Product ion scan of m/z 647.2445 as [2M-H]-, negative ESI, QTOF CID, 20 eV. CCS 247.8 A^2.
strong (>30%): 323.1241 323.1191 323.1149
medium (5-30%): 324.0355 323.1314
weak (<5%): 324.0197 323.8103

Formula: C14H20N4O3S
